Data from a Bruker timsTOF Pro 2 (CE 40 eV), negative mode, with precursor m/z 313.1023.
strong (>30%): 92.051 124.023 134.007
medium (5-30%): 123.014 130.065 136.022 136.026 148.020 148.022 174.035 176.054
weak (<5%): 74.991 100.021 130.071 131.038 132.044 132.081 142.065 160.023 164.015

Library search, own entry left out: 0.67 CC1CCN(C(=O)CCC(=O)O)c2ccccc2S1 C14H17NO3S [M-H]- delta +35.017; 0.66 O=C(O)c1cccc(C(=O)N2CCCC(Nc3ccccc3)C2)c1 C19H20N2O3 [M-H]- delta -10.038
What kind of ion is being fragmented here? [M-H]-
From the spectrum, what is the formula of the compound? C17H18N2O2S
Precursor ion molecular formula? C17H17N2O2S-
Report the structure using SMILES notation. O=C(CN1CCCS(=O)c2ccccc21)Nc1ccccc1
